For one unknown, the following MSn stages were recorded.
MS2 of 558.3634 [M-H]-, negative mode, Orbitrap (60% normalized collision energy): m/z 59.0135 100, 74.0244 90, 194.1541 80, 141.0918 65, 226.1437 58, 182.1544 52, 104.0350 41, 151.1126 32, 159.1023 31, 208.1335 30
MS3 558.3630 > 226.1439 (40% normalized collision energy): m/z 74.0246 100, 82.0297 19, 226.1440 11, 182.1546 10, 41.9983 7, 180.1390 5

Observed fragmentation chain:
C29H52NO9- -(C17H32O6)-> C12H20NO3-
From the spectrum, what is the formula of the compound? C29H53NO9
Resolved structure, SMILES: CC(C)CCCCC(CC(=O)NC(CO)C(=O)O)OC(=O)CC(CCC(C)C)OC(=O)CC(O)CCC(C)C
